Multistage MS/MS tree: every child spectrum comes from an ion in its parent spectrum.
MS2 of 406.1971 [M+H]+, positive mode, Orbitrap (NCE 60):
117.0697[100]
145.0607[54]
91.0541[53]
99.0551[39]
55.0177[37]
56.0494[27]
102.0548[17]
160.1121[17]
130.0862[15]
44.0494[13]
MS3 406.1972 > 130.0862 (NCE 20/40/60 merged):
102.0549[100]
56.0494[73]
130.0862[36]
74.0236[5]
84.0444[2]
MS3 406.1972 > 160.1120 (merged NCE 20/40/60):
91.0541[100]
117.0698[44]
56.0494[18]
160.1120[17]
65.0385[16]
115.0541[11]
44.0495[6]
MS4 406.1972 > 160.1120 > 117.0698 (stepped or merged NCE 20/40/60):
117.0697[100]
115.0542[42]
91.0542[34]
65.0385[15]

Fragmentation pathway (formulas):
C20H28N3O6+ -(C14H16N2O4)-> C6H12NO2+
C20H28N3O6+ -(C9H14N2O6)-> C11H14N+ -(C2H5N)-> C9H9+
Molecular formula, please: C20H27N3O6. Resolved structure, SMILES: CCOC(=O)C(CCc1ccccc1)NC(C)C(=O)N1C(=O)N(C)CC1C(=O)O. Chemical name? imidapril.
